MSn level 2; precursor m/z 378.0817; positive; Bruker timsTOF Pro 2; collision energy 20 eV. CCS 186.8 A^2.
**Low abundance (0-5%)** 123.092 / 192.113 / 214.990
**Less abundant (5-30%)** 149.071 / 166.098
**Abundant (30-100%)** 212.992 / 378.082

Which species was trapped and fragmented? [M+H]+
What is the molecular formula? C17H20BrN3O2
Elucidated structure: C(C)(NC(=O)c1cnn2c1CCCC2)c1ccc(Br)cc1OC
